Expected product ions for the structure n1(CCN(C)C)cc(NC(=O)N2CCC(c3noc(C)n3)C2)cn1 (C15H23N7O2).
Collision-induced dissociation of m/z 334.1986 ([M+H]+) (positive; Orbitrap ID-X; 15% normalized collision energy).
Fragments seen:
peak_mz,Relative intensity
334.1984,1.00
72.0806,0.38
181.1084,0.17
154.0975,0.02
